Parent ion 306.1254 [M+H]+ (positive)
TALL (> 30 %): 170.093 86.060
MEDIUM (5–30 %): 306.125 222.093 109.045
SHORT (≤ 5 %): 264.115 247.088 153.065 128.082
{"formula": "C15H16FN3O3", "fragments": "222.093 C12H13FNO2+; 109.045 C7H6F+; 86.060 C4H8NO+", "smiles": "Cc1nc(C2COCCN2C(=O)Cc2ccccc2F)no1", "instrument": "Bruker timsTOF Pro 2", "collision_energy": "20 eV", "ccs": "165.8"}
